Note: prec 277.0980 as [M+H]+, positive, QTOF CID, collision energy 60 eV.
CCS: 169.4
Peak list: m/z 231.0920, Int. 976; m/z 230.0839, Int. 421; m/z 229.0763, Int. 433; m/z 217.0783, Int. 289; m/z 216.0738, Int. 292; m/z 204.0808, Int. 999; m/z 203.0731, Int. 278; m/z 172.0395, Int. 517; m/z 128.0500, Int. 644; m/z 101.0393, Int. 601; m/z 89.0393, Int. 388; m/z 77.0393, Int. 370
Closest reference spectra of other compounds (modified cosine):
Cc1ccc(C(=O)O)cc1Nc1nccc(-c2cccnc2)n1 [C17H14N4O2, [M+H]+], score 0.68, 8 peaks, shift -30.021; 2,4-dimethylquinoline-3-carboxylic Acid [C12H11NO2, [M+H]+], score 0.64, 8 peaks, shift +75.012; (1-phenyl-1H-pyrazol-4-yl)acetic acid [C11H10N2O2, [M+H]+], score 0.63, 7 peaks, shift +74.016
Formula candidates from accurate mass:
C11H17ClF4O (+1.2 ppm), C17H12N2O2 (+3.1 ppm), C8H19Cl2FN4O (-4.6 ppm); 33 CHNOPSFCl formulas within 10 ppm
Molecular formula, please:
C17H12N2O2
Give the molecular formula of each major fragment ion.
231.0920 C16H11N2+, 172.0395 C10H6NO2+, 128.0500 C9H6N+
Assigned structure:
O=C(O)c1ccc2nc(C=Cc3cccnc3)ccc2c1
